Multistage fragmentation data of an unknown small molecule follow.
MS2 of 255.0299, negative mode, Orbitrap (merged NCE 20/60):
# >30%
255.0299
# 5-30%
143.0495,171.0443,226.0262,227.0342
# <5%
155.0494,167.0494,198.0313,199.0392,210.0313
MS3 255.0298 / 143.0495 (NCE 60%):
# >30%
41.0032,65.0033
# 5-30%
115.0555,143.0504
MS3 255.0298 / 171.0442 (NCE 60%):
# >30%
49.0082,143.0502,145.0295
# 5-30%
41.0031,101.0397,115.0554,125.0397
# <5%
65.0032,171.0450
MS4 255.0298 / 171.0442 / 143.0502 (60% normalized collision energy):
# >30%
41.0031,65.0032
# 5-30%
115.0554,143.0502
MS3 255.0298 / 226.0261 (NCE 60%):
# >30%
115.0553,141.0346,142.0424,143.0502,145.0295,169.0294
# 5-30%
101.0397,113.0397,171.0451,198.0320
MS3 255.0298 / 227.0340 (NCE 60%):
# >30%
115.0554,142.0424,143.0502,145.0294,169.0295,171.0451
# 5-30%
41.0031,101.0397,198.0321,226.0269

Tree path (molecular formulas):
C14H7O5-, minus CHO gives C13H6O4-
C14H7O5-, minus CO gives C13H7O4-
- Which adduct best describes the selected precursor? [M-H]-
- Which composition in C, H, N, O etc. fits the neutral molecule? C14H8O5
- What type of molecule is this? Anthracenes
- Write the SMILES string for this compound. O=C1c2ccccc2C(=O)c2c1cc(O)c(O)c2O
- Assigned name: Anthragallol
